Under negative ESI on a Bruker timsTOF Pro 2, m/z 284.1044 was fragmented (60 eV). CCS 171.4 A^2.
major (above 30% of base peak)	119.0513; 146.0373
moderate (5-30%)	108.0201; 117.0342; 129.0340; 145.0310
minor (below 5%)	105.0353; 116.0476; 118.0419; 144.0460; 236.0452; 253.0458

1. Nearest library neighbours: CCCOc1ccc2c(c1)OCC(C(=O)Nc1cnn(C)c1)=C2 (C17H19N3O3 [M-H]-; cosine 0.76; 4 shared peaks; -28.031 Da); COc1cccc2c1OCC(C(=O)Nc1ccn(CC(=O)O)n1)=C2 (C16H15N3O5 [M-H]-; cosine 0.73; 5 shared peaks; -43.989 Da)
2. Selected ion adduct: [M-H]-
3. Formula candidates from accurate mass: C15H15N3O3 (+1.2 ppm), C13H17F2N3S (+1.9 ppm), C10H21F2N3S2 (-9.9 ppm); 30 CHNOPSFCl formulas within 10 ppm
4. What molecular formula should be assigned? C15H15N3O3
5. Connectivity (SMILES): CCOc1cccc2c1OCC(C(=O)Nc1cn[nH]c1)=C2
6. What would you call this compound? 8-ethoxy-N-(1H-pyrazol-4-yl)-2H-chromene-3-carboxamide
